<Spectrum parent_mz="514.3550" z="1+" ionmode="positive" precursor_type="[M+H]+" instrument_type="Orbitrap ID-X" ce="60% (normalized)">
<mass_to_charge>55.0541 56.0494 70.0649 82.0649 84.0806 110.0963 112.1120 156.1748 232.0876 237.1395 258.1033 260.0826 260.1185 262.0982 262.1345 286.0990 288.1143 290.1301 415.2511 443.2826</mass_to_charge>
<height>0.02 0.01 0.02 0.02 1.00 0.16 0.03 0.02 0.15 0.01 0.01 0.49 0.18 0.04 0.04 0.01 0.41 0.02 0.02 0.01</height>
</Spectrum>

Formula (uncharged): C32H43N5O. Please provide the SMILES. CC(C)CCN(CCC(C)C)C(=O)c1ccc2nc(-c3ccc(C#N)cc3)c(CCCN3CCCC3)n2c1.
